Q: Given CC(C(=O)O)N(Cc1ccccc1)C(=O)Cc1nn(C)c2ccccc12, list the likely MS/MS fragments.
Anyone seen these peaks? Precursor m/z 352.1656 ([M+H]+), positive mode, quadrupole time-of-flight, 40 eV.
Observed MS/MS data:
m=91.0547 h=100 C7H7+; m=118.0654 h=4 C8H8N+; m=134.0964 h=8 C9H12N+; m=145.0764 h=86 C9H9N2+; m=173.0714 h=6 C10H9N2O+; m=235.1234 h=28; m=263.1185 h=6 C17H15N2O+
